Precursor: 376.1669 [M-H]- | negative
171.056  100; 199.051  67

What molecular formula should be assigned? C22H23N3O3
Note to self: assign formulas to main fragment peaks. 199.051 C11H7N2O2-; 171.056 C10H7N2O-
SMILES: C(=O)(CCc1nc2ccccc2c(=O)[nH]1)N1CCCC1c1cccc(OC)c1
Instrument: Bruker timsTOF Pro 2
Collision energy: 40 eV
Collision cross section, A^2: 189.1
